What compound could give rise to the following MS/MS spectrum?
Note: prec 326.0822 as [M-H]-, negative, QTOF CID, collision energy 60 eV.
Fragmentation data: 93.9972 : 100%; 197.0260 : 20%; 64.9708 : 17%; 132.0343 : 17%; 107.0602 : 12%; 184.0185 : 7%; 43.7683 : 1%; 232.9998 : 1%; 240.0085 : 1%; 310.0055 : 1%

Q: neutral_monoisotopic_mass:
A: 327.0889
Q: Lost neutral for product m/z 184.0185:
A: C7H10O3
Q: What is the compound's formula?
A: C13H17N3O5S
Q: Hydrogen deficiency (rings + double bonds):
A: 7
Q: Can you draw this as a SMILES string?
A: CNS(=O)(=O)c1ccc(C(=O)NC2C(=O)OCC2(C)C)cn1
